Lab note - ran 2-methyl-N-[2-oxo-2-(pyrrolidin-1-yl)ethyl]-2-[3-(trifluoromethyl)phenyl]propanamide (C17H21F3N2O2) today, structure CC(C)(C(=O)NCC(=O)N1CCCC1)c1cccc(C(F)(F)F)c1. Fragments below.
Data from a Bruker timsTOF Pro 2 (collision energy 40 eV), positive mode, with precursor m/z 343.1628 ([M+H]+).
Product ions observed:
187.074; 100 | 159.042; 45 | 72.082; 7 | 129.103; 2
